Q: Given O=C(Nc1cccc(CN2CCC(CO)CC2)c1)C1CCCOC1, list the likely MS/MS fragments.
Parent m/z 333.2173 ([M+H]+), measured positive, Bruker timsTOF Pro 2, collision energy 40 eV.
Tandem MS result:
(85.065,21.8) [C5H9O+]
(111.045,17.9) [C6H7O2+]
(134.061,100.0) [C8H8NO+]
(172.076,42.0) [C11H10NO+]
(200.108,76.6) [C13H14NO+]
(218.119,42.1) [C13H16NO2+]
(315.208,29.2) [C19H27N2O2+]
(333.218,38.5) [C19H29N2O3+]
CCS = 180.7
